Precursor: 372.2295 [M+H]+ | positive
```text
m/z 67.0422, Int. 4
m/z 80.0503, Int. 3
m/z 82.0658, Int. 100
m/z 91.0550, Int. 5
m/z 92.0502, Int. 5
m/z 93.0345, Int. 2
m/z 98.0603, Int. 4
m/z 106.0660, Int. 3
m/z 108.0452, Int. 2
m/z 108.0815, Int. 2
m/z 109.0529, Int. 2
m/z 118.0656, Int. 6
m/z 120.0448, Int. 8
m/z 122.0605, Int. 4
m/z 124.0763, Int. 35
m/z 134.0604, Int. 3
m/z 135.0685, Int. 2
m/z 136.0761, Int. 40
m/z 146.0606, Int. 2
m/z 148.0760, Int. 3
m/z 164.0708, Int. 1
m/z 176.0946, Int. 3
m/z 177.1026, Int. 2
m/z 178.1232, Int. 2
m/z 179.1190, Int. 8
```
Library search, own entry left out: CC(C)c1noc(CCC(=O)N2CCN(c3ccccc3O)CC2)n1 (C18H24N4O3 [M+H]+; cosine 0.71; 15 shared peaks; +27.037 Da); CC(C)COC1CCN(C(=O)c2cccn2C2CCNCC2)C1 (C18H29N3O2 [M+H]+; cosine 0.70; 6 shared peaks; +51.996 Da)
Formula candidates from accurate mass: C21H29N3O3 (+3.6 ppm), C16H35F2N3S2 (-4.9 ppm), C14H26FN9O2 (+7.7 ppm); 41 CHNOPSFCl formulas within 10 ppm
What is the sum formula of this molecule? C21H29N3O3
Identify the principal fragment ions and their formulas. 136.0761 C8H10NO+, 124.0763 C7H10NO+, 82.0658 C5H8N+
SMILES: Cc1noc(C)c1C(C)C(=O)N1CCN(c2ccccc2OC(C)C)CC1
Instrument: Bruker timsTOF Pro 2
Energy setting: 60 eV
